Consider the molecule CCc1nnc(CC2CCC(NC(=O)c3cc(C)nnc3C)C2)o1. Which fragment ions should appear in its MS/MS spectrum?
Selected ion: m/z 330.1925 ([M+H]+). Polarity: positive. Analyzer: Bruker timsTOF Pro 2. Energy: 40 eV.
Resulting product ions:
high (>30%): 77.0393 [C6H5+] / 109.0765 [C6H9N2+] / 113.0716 [C5H9N2O+] / 135.0557 [C7H7N2O+] / 137.0713 [C7H9N2O+] / 152.0823 [C7H10N3O+] / 179.1184 [C10H15N2O+] / 259.1560 / 330.1937 [C17H24N5O2+]
mid (5-30%): 79.0548 [C6H7+] / 96.0449 [C5H6NO+] / 107.0610 [C6H7N2+] / 125.0714 [C6H9N2O+] / 153.0799 / 275.1511
low (<5%): 67.0550 [C5H7+] / 80.0500 [C5H6N+] / 134.0719 [C7H8N3+] / 150.0666 [C7H8N3O+] / 218.1296 [C12H16N3O+]
CCS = 180.6
